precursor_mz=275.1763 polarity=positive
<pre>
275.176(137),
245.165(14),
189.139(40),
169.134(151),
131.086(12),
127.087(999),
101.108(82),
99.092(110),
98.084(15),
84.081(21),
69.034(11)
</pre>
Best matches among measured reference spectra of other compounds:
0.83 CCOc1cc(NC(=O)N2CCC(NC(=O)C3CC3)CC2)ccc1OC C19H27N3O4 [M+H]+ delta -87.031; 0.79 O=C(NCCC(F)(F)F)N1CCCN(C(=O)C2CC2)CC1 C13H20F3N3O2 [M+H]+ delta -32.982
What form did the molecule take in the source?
[M+H]+
Possible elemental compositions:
C9H22N8S (+0.8 ppm), C16H22N2O2 (+3.3 ppm), C15H27ClO2 (-3.4 ppm), C11H23ClN6 (+6.4 ppm); 10 CHNOPSFCl formulas within 10 ppm
So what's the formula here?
C16H22N2O2
SMILES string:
CC1CN(C(=O)C2CCOC2c2ccccc2)CCN1
Identified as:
(3R)-3-methyl-1-[(2RS,3RS)-2-phenyloxolane-3-carbonyl]piperazine
Instrument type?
Bruker timsTOF Pro 2
Energy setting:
20 eV
